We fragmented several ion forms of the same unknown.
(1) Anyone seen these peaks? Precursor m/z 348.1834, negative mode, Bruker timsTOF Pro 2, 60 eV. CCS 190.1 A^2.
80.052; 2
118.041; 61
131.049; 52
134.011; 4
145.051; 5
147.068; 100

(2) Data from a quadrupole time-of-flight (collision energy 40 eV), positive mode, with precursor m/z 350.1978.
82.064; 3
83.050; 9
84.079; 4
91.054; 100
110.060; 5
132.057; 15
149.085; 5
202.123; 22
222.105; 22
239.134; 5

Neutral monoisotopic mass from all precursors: 349.1907 from 348.1834 as [M-H]-, 349.1905 from 350.1978 as [M+H]+.
What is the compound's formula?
C20H23N5O
Key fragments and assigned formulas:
from the [M+H]+ precursor, 202.123 C13H16NO+, 132.057 C7H6N3+, 110.060 C6H8NO+, 91.054 C7H7+, 83.050 C5H7O+
Proposed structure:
[nH]1c(CNC(=O)C2CN(Cc3ccccc3)CC2C)nc2cccnc12
